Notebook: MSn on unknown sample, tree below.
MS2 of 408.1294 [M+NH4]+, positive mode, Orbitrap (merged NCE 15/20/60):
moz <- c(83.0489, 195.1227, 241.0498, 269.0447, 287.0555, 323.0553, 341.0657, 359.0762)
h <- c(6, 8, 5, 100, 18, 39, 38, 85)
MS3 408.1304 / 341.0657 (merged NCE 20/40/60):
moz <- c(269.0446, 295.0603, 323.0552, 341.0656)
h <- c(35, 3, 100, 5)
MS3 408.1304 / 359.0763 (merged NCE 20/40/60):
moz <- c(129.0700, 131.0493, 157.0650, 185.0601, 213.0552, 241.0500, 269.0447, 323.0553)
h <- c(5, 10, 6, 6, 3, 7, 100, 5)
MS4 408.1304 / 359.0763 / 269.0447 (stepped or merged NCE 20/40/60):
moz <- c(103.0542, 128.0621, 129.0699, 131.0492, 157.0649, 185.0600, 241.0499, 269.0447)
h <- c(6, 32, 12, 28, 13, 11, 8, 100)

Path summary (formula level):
C19H22NO9+, minus CH9NO2 gives C18H13O7+
C19H22NO9+, minus CH7NO gives C18H15O8+, minus C3H6O3 gives C15H9O5+
{"formula": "C19H18O9", "smiles": "COCc1c(O)c(C(=O)O)c(C)c2c1OC(=O)c1c(C)cc(O)c(CO)c1O2"}
